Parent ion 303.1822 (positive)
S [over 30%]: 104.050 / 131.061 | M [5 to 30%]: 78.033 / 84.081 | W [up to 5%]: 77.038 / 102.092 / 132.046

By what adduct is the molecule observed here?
[M+H]+
Best-fit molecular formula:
C16H22N4O2
Which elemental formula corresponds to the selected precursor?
C16H23N4O2+
Fragmentation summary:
131.061 C8H7N2+; 84.081 C5H10N+; 78.033 C5H4N+
Suggested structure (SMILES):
CN(C)CC1CN(C(=O)Cc2cnn3ccccc23)CCO1
Which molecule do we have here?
1-{2-[(dimethylamino)methyl]morpholin-4-yl}-2-{pyrazolo[1,5-a]pyridin-3-yl}ethan-1-one
MS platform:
Bruker timsTOF Pro 2
Which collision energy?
60 eV
Collision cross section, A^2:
164.5
